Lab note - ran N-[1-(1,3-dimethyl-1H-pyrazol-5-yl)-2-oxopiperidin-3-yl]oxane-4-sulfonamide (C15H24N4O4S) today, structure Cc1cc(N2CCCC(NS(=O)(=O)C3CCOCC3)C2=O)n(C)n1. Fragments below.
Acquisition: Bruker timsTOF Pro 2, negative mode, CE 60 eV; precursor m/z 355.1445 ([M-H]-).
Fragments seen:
63.9634 : 100 [O2S-],
79.9820 : 69 [H2NO2S-],
110.0729 : 59 [C5H8N3-],
95.0492 : 33,
149.0267 : 30 [C5H9O3S-],
78.9739 : 28 [HNO2S-],
164.0376 : 22 [C5H10NO3S-],
179.1314 : 16 [C9H15N4-],
177.1125 : 12,
150.1027 : 8 [C8H12N3-],
61.9709 : 6 [NOS-],
149.0341 : 4,
64.9709 : 4 [HO2S-],
177.1169 : 3,
179.1280 : 3,
84.0449 : 3 [C4H6NO-]
